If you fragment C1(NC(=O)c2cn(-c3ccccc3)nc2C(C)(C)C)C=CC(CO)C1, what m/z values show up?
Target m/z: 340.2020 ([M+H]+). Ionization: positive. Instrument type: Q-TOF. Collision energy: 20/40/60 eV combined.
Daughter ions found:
add_peak(340.203, 60.1) (C20H26N3O2+)
add_peak(245.138, 13.1)
add_peak(244.145, 46.6) (C14H18N3O+)
add_peak(227.119, 100.0) (C14H15N2O+)
add_peak(201.140, 13.0) (C13H17N2+)
add_peak(145.077, 14.8) (C9H9N2+)
add_peak(79.056, 11.5) (C6H7+)
Ion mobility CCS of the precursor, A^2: 189.9
